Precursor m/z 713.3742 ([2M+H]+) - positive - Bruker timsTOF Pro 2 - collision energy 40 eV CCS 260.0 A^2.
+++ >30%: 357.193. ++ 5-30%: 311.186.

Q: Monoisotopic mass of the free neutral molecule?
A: 356.1848
Q: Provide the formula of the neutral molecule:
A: C19H24N4O3
Q: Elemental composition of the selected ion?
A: C38H49N8O6+
Q: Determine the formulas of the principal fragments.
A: 357.193 C19H25N4O3+, 311.186 C18H23N4O+
Q: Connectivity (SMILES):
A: Cc1nc(C(=O)N2CCCCC2C(=O)O)nn1-c1ccccc1C(C)C
